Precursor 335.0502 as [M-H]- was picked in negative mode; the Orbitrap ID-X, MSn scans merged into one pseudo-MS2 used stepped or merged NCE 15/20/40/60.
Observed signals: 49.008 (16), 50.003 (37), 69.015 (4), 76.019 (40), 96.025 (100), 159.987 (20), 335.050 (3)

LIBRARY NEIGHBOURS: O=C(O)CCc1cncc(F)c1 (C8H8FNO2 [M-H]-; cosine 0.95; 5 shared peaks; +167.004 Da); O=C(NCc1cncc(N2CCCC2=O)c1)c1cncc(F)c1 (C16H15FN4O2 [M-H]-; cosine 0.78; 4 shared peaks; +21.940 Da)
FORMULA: C15H13FN2O4S
PRECURSOR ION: C15H12FN2O4S-
FRAGMENTS: 159.987 C5H3FNO2S-; 96.025 C5H3FN-; 76.019 C5H2N-
GROUPS: carboxylic acid, sulfonamide, benzene ring, pyridine, aryl fluoride
SMILES: O=C(O)C1Cc2ccccc2CN1S(=O)(=O)c1cncc(F)c1
